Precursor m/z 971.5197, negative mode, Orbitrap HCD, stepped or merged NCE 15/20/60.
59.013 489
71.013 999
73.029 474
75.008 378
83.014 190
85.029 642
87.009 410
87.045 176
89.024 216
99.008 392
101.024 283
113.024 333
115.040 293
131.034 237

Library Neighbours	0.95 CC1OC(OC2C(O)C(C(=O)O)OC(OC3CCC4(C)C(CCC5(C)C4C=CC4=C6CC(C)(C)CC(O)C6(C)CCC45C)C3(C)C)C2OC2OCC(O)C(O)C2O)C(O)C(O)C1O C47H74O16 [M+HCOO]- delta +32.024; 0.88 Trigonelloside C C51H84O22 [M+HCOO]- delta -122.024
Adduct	[M+HCOO]-
Formula	C48H78O17
Fragments	85.029 C4H5O2-, 71.013 C3H3O2-, 59.013 C2H3O2-
Diagnostic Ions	113.024 = hexuronic-acid or hexose ring fragment, 59.013 = acetate or sugar cross-ring ion
Np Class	Terpenoids > Triterpenoids
Smiles	CC1OC(OC2C(OC3C(OC4CCC5(C)C(CCC6(C)C5CC=C5C7CC(C)(C)CC(O)C7(C)CCC56C)C4(C)C)OC(C(=O)O)C(O)C3O)OC(CO)C(O)C2O)C(O)C(O)C1O
Main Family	Fabaceae
